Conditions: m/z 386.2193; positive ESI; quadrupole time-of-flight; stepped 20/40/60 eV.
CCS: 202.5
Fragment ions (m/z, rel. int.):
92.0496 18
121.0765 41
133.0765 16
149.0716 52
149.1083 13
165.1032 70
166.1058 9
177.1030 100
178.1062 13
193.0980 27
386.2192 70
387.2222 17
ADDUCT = [M+H]+
NEUTRAL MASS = 385.2114
PRECURSOR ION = C20H28N5O3+
FRAGMENTS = 177.1030 C10H13N2O+, 165.1032 C9H13N2O+, 149.0716 C8H9N2O+
FORMULA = C20H27N5O3
RDBE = 10
GROUPS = amide, aniline nitrogen, pyridine, morpholine, pyrazole
SMILES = n1c2c(c(C(=O)NCc3cccnc3N3CCOCC3)n1C)CC(C)OC2C
